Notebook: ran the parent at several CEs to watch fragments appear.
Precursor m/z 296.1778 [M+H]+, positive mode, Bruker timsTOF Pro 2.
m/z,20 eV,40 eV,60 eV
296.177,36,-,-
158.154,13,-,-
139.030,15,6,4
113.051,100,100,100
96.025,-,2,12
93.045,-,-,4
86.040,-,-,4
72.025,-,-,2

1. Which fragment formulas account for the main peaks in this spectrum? 158.154 C9H20NO+, 139.030 C6H4FN2O+, 113.051 C5H6FN2+, 96.025 C5H3FN+
2. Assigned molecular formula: C15H22FN3O2
3. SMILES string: CC(C)(C)C1OCCC1CNC(=O)Nc1ccncc1F
4. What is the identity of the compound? 3-{[(2S,3R)-2-tert-butyloxolan-3-yl]methyl}-1-(3-fluoropyridin-4-yl)urea
